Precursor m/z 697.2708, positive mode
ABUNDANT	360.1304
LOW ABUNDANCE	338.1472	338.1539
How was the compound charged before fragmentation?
[2M+Na]+
Formula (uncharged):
C17H18F3N3O
Instrument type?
Bruker timsTOF Pro 2
Collision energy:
stepped 20/40/60 eV
Collision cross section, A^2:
235.8
